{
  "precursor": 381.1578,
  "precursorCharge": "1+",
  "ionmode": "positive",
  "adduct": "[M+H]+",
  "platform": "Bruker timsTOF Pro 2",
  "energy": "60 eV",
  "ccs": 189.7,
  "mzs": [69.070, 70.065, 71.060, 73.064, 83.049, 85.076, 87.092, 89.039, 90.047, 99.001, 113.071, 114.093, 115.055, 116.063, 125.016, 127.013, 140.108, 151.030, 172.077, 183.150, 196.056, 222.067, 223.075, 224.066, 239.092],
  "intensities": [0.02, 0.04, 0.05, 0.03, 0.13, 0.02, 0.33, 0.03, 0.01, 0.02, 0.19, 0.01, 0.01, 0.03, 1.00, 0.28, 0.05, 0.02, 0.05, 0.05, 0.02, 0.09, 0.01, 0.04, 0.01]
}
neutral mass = 380.1503
precursor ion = C19H26ClN2O4+
fragments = 222.067 C12H13ClNO+; 183.150 C10H19N2O+; 172.077 C11H10NO+; 140.108 C8H14NO+; 125.016 C7H6Cl+; 113.071 C5H9N2O+; 87.092 C4H11N2+; 83.049 C5H7O+
formula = C19H25ClN2O4
groups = carboxylic acid, amide, benzene ring, piperazine, aryl chloride
smiles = CC(C)(CC(=O)O)CC(=O)N1CCN(C(=O)Cc2ccccc2Cl)CC1
